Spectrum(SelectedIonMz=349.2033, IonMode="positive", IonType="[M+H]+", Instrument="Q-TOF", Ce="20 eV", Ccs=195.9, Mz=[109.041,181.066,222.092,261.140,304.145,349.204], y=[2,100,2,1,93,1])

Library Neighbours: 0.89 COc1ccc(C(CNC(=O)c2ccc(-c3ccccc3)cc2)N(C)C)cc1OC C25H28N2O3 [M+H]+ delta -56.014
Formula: C21H24N4O
Fragments: 304.145 C19H18N3O+, 181.066 C13H9O+
Smiles: CN(C)C(CNC(=O)c1ccc(-c2ccccc2)cc1)c1cnn(C)c1
